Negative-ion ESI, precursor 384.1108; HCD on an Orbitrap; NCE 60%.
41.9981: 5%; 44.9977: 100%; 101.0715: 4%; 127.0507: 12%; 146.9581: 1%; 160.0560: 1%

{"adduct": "[M+Cl]-", "candidate_formulas": "C15H19F4N3O2 (+0.2 ppm), C12H20F5N3O3 (-3.1 ppm), C11H21FN7O3P (-3.9 ppm), C13H24F4NO3P (-4.6 ppm); 33 CHNOPSFCl formulas within 5 ppm", "formula": "C15H19F4N3O2", "fragments": "127.0507 C5H7N2O2-; 101.0715 C4H9N2O-; 41.9981 CNO-", "smiles": "CCNC(=O)CNC(=O)C(NCC(F)(F)F)c1ccc(F)cc1C"}
